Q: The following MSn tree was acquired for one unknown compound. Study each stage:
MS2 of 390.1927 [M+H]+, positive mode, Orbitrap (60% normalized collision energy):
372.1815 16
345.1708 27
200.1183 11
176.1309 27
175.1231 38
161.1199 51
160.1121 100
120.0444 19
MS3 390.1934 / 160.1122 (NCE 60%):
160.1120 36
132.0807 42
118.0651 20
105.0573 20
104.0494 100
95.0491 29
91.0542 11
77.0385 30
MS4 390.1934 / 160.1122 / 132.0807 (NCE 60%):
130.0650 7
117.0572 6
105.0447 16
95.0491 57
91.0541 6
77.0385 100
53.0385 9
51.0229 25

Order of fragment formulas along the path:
C22H24N5O2+, minus C11H10N4O2 gives C11H14N+, minus C2H4 gives C9H10N+
Question: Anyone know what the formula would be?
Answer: C22H23N5O2
Question: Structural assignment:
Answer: O=C(O)c1ccccc1Nc1ccnc(Nc2ccc(N3CCCCC3)cc2)n1
